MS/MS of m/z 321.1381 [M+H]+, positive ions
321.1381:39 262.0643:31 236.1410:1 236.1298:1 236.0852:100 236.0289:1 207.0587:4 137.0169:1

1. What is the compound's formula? C15H20N4O2S
2. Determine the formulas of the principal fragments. 262.0643 C12H12N3O2S+, 236.0852 C11H14N3OS+, 207.0587 C10H11N2OS+
3. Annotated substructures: urea; piperidine; thiophene
4. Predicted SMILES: CC(C)NC(=O)N1CCCC(c2nnc(-c3cccs3)o2)C1
5. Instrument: Orbitrap ID-X
6. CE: NCE 20%
